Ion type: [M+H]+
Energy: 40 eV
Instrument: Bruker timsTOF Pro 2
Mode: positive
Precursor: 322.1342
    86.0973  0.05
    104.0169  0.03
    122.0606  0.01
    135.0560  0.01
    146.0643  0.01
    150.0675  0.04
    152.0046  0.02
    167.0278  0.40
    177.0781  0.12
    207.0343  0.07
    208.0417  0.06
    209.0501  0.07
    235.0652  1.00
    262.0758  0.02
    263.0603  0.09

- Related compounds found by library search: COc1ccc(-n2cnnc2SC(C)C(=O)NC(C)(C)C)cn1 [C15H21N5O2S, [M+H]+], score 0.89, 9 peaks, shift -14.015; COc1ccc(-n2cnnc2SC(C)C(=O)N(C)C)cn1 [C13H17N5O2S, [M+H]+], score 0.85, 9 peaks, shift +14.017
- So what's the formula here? C14H19N5O2S
- What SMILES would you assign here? COc1ccc(-n2cnnc2SC(C)C(=O)NC(C)C)cn1
